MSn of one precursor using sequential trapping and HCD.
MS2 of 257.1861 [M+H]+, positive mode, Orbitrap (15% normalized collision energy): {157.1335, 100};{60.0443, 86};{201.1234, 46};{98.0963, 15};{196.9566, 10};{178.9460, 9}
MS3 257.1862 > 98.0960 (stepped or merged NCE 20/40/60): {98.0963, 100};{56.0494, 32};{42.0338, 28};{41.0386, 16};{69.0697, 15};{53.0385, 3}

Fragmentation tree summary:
C13H25N2O3+ -(C7H13NO3)-> C6H12N+
Q: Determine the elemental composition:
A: C13H24N2O3
Q: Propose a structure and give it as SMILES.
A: CC(C)(C)OC(=O)N1CCC2(CC1)CC(N)CO2
